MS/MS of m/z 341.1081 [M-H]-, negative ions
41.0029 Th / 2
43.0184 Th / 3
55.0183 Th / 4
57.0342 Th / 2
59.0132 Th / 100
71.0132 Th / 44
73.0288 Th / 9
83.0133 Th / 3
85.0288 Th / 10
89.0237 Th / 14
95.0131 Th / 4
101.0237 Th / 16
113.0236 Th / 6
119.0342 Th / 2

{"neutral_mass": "342.1162", "formula": "C12H22O11", "fragments": "113.0236 C5H5O3-, 101.0237 C4H5O3-, 95.0131 C5H3O2-, 89.0237 C3H5O3-, 85.0288 C4H5O2-, 73.0288 C3H5O2-, 71.0132 C3H3O2-, 59.0132 C2H3O2-", "diagnostic_ions": "113.0236 = hexuronic-acid or hexose ring fragment, 59.0132 = acetate or sugar cross-ring ion", "class": "Organic oxygen compounds / Organooxygen compounds", "smiles": "OCC1OC(OCC2OC(O)(CO)C(O)C2O)C(O)C(O)C1O", "instrument": "Orbitrap ID-X", "collision_energy": "NCE 60"}
